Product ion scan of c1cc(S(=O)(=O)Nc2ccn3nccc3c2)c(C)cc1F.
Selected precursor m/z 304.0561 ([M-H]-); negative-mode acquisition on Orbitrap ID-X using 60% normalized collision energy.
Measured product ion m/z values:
65.014	5
104.037	8
109.045	14
117.045	6
125.040	9
127.002	13
130.040	39
131.048	100
132.056	66
142.996	7
154.996	83
171.999	4
173.007	7
199.067	6
240.093	7
304.055	8
